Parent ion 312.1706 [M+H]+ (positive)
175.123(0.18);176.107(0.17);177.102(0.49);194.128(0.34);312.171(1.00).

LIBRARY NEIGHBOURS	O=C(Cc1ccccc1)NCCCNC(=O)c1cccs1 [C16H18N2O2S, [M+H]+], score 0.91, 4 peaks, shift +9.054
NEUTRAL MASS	311.1634
FORMULA	C18H21N3O2
SMILES	Cc1ccc(C(=O)NCCCNC(=O)Cc2ccccc2)cn1
INSTRUMENT	Orbitrap ID-X
COLLISION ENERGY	20% (normalized)
